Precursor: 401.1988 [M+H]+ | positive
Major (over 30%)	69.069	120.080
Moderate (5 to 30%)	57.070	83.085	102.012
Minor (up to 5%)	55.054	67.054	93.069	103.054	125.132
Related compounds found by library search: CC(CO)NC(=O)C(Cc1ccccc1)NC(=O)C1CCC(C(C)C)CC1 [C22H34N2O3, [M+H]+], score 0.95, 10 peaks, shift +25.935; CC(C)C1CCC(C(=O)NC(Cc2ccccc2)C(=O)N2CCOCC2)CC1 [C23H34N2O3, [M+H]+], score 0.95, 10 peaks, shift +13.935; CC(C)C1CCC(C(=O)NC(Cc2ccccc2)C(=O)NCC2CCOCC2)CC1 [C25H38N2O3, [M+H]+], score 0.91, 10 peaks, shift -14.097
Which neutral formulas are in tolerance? C9H25F5N10S (+2.7 ppm), C21H28N4O2S (-4.4 ppm), C16H34ClFN4S2 (+4.4 ppm), C14H22F2N10O2 (+5.0 ppm); 47 CHNOPSFCl formulas within 5 ppm
Anyone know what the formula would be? C21H28N4O2S
Which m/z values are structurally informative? 120.080 = phenylalanine immonium, 57.070 = butyl cation
IHD? 10
SMILES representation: CC(C)C1CCC(C(=O)NC(Cc2ccccc2)C(=O)Nc2nncs2)CC1
Identify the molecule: N-)(2R)-1-oxo-3-phenyl-1-(1,3,4-thiadiazol-2-ylamino)propan-2-yl(-4-propan-2-ylcyclohexane-1-carboxamide
MS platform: Orbitrap ID-X
Which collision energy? NCE 60%
